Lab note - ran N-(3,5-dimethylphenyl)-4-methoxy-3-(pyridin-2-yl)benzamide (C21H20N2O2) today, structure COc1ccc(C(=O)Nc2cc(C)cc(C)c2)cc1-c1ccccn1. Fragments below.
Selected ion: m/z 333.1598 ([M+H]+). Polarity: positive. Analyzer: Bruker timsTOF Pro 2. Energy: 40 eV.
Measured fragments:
156.0818, 3% C11H10N+ | 169.0532, 29% C11H7NO+ | 171.0688, 5% C11H9NO+ | 184.0767, 30% C12H10NO+ | 186.0922, 3% C12H12NO+ | 198.0560, 17% C12H8NO2+ | 212.0713, 100% C13H10NO2+ | 333.1602, 2% C21H21N2O2+
